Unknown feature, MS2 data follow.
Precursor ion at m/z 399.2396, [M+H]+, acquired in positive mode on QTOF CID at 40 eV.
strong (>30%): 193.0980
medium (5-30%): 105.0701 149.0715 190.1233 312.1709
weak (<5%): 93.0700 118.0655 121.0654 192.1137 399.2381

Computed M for [M+H]+: 399.2396 - 1.0073 = 398.2323
There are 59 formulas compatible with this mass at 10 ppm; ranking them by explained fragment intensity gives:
C15H30N10OS -0.4 ppm, 100%
C22H30N4O3 +1.3 ppm, 100%
C20H35N2O4P -2.8 ppm, 100%
Result: C22H30N4O3 (+1.3 ppm, RDBE 10). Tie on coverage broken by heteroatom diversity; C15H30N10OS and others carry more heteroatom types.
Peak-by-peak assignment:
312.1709 C18H22N3O2+, loss of morpholine (C4H9NO)
193.0980 C10H13N2O2+, loss of C12H18N2O
190.1233 C12H16NO+, loss of C10H15N3O2
149.0715 C8H9N2O+, loss of C14H22N2O2
105.0701 C8H9+, loss of C14H22N4O3
Proposed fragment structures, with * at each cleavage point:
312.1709 *Cc1ccccc1CNC(=O)c1nn(C)c2c1CC(C)OC2C
193.0980 *C(=O)c1nn(C)c2c1CC(C)OC2C
190.1233 *Cc1ccccc1CN1CCOCC1
105.0701 *Cc1ccccc1C*
Answer: C22H30N4O3, c1(CNC(=O)c2nn(C)c3c2CC(C)OC3C)ccccc1CN1CCOCC1
